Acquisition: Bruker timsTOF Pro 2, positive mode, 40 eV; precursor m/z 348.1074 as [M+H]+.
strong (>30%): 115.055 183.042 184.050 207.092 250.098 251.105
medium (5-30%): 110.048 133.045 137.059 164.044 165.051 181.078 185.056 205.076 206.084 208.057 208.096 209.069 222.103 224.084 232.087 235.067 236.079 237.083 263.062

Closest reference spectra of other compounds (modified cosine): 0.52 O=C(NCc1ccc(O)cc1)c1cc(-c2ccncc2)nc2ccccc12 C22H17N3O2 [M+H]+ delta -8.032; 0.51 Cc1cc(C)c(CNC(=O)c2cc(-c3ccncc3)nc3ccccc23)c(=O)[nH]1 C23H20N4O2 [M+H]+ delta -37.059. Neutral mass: 347.0994. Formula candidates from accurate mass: C11H18N5O6P (+1.9 ppm), C16H12F3N5O (+2.1 ppm), C11H22ClNO9 (+5.2 ppm), C16H17F4NOS (+9.9 ppm); 80 CHNOPSFCl formulas within 10 ppm. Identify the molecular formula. C16H12F3N5O. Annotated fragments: 208.057 C11H8F2NO+; 183.042 C10H6F3+; 165.051 C10H7F2+; 115.055 C9H7+. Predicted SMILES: O=C(NC1(C(F)(F)F)CCc2ccccc21)c1ccn2nnnc2c1.
